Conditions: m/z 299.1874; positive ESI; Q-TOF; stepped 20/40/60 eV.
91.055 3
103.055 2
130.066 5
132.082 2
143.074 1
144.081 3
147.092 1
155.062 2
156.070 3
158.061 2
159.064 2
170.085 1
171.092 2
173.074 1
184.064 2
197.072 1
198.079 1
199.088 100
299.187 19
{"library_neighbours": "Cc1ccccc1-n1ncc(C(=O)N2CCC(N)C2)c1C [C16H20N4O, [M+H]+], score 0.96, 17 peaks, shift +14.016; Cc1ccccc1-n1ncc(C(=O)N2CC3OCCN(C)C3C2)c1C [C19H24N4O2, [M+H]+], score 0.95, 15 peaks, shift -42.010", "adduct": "[M+H]+", "neutral_mass": "298.1794", "formula": "C17H22N4O", "groups": "amide; secondary amine; benzene ring; pyrrolidine; pyrazole", "name": "N,5-dimethyl-1-(2-methylphenyl)-N-(pyrrolidin-3-yl)-1H-pyrazole-4-carboxamide", "smiles": "C1CC(N(C)C(=O)c2cnn(-c3ccccc3C)c2C)CN1"}
